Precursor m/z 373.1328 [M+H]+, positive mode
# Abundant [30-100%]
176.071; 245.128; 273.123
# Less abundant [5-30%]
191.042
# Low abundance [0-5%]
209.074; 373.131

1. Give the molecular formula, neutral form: C18H20N4O3S
2. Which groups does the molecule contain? amide, benzene ring, pyrrolidine, thiazole
3. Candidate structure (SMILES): CC(=O)NCc1ccc(C(=O)N2CCCC2C(=O)Nc2nccs2)cc1
4. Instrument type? Orbitrap ID-X
5. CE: 20% (normalized)
